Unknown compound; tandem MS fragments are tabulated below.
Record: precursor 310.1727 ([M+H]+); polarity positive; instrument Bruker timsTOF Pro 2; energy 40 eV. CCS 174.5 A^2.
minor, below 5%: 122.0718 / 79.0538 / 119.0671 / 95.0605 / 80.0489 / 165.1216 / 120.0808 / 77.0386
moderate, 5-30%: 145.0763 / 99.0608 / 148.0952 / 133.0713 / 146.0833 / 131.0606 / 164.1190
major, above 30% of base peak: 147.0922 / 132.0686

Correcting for [M+H]+, the parent compound comes out at 310.1727 - 1.0073 = 309.1654 Da.
Elemental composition C16H21F2N3O (+0.5 ppm, RDBE 7), picked from 19 formulas within 10 ppm.
Identify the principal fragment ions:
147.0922 C9H11N2+, loss of C7H11F2NO
145.0763 C9H9N2+, loss of C7H13F2NO
132.0686 C8H8N2+, loss of C8H14F2NO
131.0606 C8H7N2+, loss of C8H15F2NO
122.0718 C6H8N3+, loss of C10H14F2O
99.0608 C6H8F+, loss of C10H14FN3O
79.0538 C6H7+, loss of C10H15F2N3O
Spectrum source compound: Cc1ccnc(C(NC(=O)C2CCC(F)(F)CC2)C2CC2)n1, C16H21F2N3O.
